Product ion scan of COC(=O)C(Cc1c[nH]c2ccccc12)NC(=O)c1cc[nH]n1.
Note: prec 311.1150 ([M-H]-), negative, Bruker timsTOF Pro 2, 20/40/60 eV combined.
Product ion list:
150.031=1.00 C6H4N3O2-
182.057=0.80 C7H8N3O3-
122.037=0.32 C5H4N3O-
116.051=0.16 C8H6N-
92.025=0.12 C4H2N3-
106.041=0.11 C5H4N3-
194.059=0.08 C8H8N3O3-
162.031=0.05 C7H4N3O2-
98.996=0.04
134.036=0.03 C6H4N3O-
CCS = 174.0
